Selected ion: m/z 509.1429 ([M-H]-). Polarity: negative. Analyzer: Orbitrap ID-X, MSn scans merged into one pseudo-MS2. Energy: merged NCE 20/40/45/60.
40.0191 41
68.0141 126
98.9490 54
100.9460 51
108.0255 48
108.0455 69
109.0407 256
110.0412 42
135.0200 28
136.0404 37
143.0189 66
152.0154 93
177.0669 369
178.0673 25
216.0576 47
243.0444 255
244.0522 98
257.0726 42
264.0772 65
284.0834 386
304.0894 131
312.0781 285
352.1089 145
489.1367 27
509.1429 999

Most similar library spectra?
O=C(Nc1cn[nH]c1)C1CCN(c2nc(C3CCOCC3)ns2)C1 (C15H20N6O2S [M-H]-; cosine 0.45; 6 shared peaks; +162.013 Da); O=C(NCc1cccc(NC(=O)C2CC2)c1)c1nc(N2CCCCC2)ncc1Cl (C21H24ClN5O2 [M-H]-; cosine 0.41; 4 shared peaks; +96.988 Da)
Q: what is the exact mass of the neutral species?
510.1515
Candidate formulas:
C23H34Cl2FO5P (-0.6 ppm), C25H32Cl2N2O3S (-1.8 ppm), C26H21F3N4O4 (-2.6 ppm), C32H28ClO2P (-2.7 ppm), C14H28ClF5N4O8 (-2.8 ppm); 243 CHNOPSFCl formulas within 5 ppm
Identify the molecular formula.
C26H21F3N4O4
Fragment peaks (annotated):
304.0894 C18H11FN3O-; 177.0669 C9H9N2O2-; 109.0407 C5H5N2O-
The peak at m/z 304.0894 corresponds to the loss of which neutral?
C8H9F2NO3
What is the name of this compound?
Altiratinib
2D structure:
O=C(Nc1cc(Oc2cc(F)c(NC(=O)C3(C(=O)Nc4ccc(F)cc4)CC3)cc2F)ccn1)C1CC1
